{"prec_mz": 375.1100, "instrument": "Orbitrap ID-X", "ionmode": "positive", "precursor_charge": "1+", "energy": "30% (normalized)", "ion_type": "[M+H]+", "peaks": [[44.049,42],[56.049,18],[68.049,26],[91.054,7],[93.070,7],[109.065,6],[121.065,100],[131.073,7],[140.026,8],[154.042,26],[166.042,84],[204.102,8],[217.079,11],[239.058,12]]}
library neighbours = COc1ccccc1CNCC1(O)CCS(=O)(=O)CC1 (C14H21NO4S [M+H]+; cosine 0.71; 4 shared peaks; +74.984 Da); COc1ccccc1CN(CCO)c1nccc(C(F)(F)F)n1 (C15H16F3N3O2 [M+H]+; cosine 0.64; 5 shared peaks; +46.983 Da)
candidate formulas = C10H23N4O7PS (+0.6 ppm), C13H20F2O10 (+0.7 ppm), C19H19ClN2O4 (-1.6 ppm); 70 CHNOPSFCl formulas within 5 ppm
formula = C19H19ClN2O4
smiles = O(CC(=O)NCC1CN(c2cccc(Cl)c2)C(=O)O1)c1ccccc1C
